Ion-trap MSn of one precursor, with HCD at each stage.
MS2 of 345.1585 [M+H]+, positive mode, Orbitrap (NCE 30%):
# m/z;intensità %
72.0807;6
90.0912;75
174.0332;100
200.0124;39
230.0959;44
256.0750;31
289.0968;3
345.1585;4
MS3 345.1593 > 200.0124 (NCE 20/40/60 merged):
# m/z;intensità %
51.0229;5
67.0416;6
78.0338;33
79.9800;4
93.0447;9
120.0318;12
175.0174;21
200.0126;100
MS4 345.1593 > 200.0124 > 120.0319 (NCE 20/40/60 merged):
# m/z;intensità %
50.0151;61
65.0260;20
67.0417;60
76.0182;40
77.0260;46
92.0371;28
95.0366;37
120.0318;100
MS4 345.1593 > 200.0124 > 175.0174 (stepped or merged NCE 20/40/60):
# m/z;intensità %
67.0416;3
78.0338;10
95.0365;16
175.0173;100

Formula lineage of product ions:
C14H25N4O4S+ -(C8H19NO)-> C6H6N3O3S+ -(H2NO2S)-> C6H4N2O+
What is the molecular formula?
C14H24N4O4S
Elucidated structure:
CCC(CO)NC(=O)Nc1ccc(S(=O)(=O)NC(C)(C)C)cn1
